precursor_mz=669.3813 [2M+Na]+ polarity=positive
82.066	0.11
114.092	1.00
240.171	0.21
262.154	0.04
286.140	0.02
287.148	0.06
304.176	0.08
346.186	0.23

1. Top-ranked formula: C15H25N5O3
2. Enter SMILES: COC1CC(C(=O)N2CCN(Cc3noc(C)n3)CC2)N(C)C1
3. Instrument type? Bruker timsTOF Pro 2
4. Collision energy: 60 eV
5. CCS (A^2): 265.2
